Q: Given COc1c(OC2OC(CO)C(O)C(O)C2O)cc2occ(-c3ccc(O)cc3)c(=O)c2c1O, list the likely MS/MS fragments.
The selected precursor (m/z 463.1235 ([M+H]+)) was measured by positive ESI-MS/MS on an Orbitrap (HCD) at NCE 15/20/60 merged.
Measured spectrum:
206.9771 3
285.0415 2
286.0490 71
301.0708 100 C16H13O6+
463.1233 3 C22H23O11+
